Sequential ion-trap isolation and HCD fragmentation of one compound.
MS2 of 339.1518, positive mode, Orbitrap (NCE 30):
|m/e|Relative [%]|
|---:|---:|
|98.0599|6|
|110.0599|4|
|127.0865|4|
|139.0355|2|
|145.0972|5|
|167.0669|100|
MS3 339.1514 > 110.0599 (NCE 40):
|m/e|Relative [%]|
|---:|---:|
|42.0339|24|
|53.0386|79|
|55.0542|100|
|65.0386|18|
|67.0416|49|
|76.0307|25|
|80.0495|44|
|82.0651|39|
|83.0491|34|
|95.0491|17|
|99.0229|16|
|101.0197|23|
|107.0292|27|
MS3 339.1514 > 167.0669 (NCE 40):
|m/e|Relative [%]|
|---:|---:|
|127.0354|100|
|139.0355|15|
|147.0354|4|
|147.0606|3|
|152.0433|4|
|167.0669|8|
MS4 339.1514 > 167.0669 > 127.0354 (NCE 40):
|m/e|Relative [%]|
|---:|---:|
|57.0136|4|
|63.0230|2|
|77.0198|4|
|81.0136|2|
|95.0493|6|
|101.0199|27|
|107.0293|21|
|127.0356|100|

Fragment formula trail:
C17H21F2N2O3+ -(C11H13F2NO2)-> C6H8NO+
C17H21F2N2O3+ -(C7H12N2O3)-> C10H9F2+ -(C3H4)-> C7H5F2+
Determine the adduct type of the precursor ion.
[M+H]+
Candidate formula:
C17H20F2N2O3
Connectivity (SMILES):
C1CC(O)(C(N)=O)CCN1C(=O)C1(c2ccc(F)cc2F)CCC1
